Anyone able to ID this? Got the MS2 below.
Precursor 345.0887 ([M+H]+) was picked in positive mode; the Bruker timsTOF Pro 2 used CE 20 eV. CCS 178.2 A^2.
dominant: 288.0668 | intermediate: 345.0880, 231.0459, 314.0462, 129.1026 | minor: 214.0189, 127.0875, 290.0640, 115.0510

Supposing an [M+H]+ ion, M works out to 345.0887 - 1.0073 = 344.0814 Da.
Elemental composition C14H18Cl2N4O2 (+2.2 ppm, RDBE 7), picked from 109 formulas within 10 ppm.
Interpreting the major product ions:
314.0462 C13H14Cl2N3O2+, loss of methylamine (CH5N)
288.0668 C12H16Cl2N3O+, loss of C2H3NO
231.0459 C10H13Cl2N2+, loss of C4H6N2O2
214.0189 C10H10Cl2N+, loss of C4H9N3O2
129.1026 C6H13N2O+, loss of C8H6Cl2N2O
Substructure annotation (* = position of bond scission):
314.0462 *C(=O)NCC(=O)NC1CCN(c2ccc(Cl)cc2Cl)C1
288.0668 *NCC(=O)NC1CCN(c2ccc(Cl)cc2Cl)C1
231.0459 *NC1CCN(c2ccc(Cl)cc2Cl)C1
214.0189 *C1CCN(c2ccc(Cl)cc2Cl)C1
We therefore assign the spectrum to CNC(=O)NCC(=O)NC1CCN(c2ccc(Cl)cc2Cl)C1, a compound of formula C14H18Cl2N4O2.
